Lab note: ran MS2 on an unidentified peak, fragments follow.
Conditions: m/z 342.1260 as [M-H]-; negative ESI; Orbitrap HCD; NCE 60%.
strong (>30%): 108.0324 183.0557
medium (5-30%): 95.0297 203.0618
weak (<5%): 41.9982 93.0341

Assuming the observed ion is [M-H]-, M is 342.1260 + 1.0073 = 343.1333 Da.
Elemental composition C18H18FN3O3 (+0.2 ppm, RDBE 11), picked from 30 formulas within 5 ppm.
Observed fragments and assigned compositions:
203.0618 C14H7N2-, loss of C4H10FNO3
183.0557 C11H7N2O-, loss of C7H10FNO2
108.0324 C5H4N2O-, loss of C13H13FNO2
95.0297 C6H4F-, loss of C12H13N3O3
93.0341 C6H5O-, loss of C12H12FN3O2
41.9982 CNO-, loss of C17H17FN2O2; cyanate
Give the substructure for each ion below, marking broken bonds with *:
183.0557 *Nc1ccc(Oc2ccccc2*)nc1
108.0324 *Nc1ccc(O*)nc1
95.0297 *c1ccccc1F
93.0341 *Oc1ccccc1*
The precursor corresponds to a C18H18FN3O3 species with structure c1(NC(=O)CC2CCCC(=O)N2)ccc(Oc2ccccc2F)nc1.
